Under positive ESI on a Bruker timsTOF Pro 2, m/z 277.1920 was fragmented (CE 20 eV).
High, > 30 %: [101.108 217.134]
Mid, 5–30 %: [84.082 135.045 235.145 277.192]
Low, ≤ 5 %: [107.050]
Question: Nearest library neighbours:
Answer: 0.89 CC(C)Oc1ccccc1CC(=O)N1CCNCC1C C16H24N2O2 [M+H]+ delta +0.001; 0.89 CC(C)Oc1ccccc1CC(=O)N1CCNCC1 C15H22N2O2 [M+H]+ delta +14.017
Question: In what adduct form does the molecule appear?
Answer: [M+H]+
Question: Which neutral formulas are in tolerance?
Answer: C16H24N2O2 (+3.4 ppm), C13H28N2O2S (-8.8 ppm), C9H21FN8O (+9.0 ppm); 9 CHNOPSFCl formulas within 10 ppm
Question: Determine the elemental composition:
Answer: C16H24N2O2
Question: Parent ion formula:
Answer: C16H25N2O2+
Question: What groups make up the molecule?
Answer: amide, primary amine, benzene ring, pyrrolidine
Question: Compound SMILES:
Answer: CC(C)Oc1ccccc1CC(=O)N1CCC(CN)C1
